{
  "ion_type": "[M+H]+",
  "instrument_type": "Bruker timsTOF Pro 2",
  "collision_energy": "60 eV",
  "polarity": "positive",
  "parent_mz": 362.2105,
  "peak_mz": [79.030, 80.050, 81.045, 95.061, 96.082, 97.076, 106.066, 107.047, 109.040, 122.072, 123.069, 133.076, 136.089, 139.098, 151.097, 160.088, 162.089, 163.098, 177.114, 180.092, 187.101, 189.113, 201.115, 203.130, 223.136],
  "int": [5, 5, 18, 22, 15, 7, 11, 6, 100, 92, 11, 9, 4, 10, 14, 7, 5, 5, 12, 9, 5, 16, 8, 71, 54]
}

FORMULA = C17H24FN7O
SMILES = Cc1nc(C(=O)N(C)CC2CC(F)CN2c2ccnc(N(C)C)n2)c[nH]1
